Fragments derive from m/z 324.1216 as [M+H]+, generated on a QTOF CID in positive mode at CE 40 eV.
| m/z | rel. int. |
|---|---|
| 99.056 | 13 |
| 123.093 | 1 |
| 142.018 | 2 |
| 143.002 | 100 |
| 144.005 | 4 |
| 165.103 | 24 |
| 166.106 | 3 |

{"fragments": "143.002 C5H4ClN2O+, 99.056 C4H7N2O+", "formula": "C14H18ClN5O2", "groups": "amide; pyrazole; aryl chloride", "smiles": "O=C(NC1CCC(Cc2nnc(C)o2)C1)c1nn(C)cc1Cl"}
